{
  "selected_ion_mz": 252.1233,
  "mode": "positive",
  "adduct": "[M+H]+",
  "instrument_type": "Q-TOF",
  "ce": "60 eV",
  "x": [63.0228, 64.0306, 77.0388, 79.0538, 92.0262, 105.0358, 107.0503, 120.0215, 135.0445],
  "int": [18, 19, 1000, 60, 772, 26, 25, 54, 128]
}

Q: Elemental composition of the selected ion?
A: C13H18NO4+
Q: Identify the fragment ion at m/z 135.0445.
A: C8H7O2+
Q: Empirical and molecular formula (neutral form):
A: C13H17NO4
Q: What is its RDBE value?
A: 6
Q: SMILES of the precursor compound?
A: C(=O)(NC(C(=O)O)C(C)C)c1ccccc1OC
